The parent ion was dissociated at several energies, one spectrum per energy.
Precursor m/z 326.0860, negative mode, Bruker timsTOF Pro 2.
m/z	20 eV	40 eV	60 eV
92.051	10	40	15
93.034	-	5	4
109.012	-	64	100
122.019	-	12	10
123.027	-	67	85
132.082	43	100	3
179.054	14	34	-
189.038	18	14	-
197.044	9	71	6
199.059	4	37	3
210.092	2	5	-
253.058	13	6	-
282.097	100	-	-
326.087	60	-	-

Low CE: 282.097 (C17H16NOS-) most intense. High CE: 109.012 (C6H5S-) most intense.
Adduct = [M-H]-
Fragments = 282.097 C17H16NOS-; 253.058 C15H11NOS-; 199.059 C13H11S-; 197.044 C13H9S-; 189.038 C11H9OS-; 132.082 C9H10N-; 123.027 C7H7S-; 122.019 C7H6S-
Formula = C18H17NO3S
Name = 1-[4-methyl-2-(phenylsulfanyl)benzoyl]azetidine-3-carboxylic acid
Smiles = Cc1ccc(C(=O)N2CC(C(=O)O)C2)c(Sc2ccccc2)c1
